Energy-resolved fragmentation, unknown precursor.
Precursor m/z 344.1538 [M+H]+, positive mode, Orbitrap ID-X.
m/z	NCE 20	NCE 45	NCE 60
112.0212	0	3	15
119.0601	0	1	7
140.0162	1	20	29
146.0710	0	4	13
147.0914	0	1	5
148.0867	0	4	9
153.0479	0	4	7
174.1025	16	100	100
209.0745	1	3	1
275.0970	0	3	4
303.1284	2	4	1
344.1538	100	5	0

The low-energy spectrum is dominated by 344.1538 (C17H22N5OS+), the high-energy spectrum by 174.1025 (C10H12N3+).
1. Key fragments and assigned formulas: 174.1025 C10H12N3+; 146.0710 C8H8N3+; 140.0162 C6H6NOS+; 112.0212 C5H6NS+
2. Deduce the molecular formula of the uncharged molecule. C17H21N5OS
3. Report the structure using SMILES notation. Cc1nc(C)c(C(=O)N(C)C2CN(c3cc4c(nn3)CCC4)C2)s1
4. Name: N-(1-{5H,6H,7H-cyclopenta[c]pyridazin-3-yl}azetidin-3-yl)-N,2,4-trimethyl-1,3-thiazole-5-carboxamide
